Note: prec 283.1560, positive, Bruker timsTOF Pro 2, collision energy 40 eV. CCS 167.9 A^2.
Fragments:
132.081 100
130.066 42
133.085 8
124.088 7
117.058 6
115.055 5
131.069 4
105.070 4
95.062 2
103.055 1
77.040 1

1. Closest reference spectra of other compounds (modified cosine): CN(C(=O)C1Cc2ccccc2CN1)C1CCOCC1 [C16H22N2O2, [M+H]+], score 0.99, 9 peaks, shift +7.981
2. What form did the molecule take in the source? [M+H]+
3. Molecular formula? C16H18N4O
4. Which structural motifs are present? amide; secondary amine; benzene ring; pyrazole
5. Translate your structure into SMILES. O=C(C1Cc2ccccc2CN1)N1CCc2[nH]ncc2C1
6. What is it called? 3-{1H,4H,5H,6H,7H-pyrazolo[4,3-c]pyridine-5-carbonyl}-1,2,3,4-tetrahydroisoquinoline
